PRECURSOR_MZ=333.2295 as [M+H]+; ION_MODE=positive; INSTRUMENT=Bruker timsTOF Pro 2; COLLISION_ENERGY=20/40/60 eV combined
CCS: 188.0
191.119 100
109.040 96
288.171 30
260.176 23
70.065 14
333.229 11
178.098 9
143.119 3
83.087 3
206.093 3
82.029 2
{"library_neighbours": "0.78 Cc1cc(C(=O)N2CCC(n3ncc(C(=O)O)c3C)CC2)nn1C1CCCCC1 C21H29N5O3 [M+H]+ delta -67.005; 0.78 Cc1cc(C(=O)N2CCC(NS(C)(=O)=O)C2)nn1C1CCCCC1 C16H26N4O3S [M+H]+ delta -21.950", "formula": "C18H28N4O2", "fragments": "288.171 C16H22N3O2+; 260.176 C15H22N3O+; 191.119 C11H15N2O+; 109.040 C5H5N2O+; 70.065 C4H8N+", "diagnostic_ions": "70.065 = pyrrolinium (proline/pyrrolidine immonium)", "smiles": "C(=O)(C1CCCN1C(=O)c1cnn(C2CCCCC2)c1C)N(C)C"}
